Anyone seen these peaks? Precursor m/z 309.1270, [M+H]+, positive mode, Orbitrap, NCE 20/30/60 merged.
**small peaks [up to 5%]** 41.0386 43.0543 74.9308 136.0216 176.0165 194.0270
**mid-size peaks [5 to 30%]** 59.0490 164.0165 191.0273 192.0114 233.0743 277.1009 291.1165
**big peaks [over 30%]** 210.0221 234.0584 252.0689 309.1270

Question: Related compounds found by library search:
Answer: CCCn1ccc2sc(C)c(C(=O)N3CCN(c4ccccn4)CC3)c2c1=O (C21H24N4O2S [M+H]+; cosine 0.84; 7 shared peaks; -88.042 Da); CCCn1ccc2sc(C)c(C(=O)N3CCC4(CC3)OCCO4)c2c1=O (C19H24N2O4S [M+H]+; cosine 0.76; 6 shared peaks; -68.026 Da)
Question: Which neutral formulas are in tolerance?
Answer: C13H14F2N6O (0.0 ppm), C15H20N2O3S (+0.8 ppm), C13H22FO5P (+2.7 ppm), C12H21FN2O4S (-2.9 ppm); 20 CHNOPSFCl formulas within 5 ppm
Question: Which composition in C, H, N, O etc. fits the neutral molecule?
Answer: C15H20N2O3S
Question: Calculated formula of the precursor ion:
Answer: C15H21N2O3S+
Question: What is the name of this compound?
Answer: N-(2-METHOXYETHYL)-2-METHYL-4-OXO-5-PROPYL-4H,5H-THIENO[3,2-C]PYRIDINE-3-CARBOXAMIDE
Question: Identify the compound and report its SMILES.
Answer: CCCn1ccc2sc(C)c(C(=O)NCCOC)c2c1=O
